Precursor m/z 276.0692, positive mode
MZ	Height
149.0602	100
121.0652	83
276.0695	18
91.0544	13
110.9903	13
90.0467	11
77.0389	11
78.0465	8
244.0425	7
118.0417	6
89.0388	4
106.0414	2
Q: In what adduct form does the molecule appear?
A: [M+H]+
Q: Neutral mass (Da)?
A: 275.0616
Q: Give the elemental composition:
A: C14H13NO3S
Q: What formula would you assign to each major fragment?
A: 244.0425 C13H10NO2S+, 149.0602 C9H9O2+, 121.0652 C8H9O+, 110.9903 C5H3OS+, 91.0544 C7H7+, 90.0467 C7H6+, 78.0465 C6H6+, 77.0389 C6H5+
Q: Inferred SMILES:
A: COC(=O)c1ccc(CNC(=O)c2ccsc2)cc1
Q: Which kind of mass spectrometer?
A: Bruker timsTOF Pro 2
Q: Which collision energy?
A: stepped 20/40/60 eV
Q: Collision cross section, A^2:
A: 167.3
